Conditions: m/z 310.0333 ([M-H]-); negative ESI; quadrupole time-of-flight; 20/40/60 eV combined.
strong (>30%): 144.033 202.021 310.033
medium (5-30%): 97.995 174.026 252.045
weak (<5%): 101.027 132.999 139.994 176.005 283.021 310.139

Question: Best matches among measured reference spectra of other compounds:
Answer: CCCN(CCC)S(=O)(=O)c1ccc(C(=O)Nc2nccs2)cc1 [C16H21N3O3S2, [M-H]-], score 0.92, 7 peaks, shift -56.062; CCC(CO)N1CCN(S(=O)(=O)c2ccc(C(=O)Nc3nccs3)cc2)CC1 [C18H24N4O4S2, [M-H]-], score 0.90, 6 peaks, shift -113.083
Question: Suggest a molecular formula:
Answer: C12H13N3O3S2
Question: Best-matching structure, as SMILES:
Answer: CN(C)S(=O)(=O)c1ccc(C(=O)Nc2nccs2)cc1
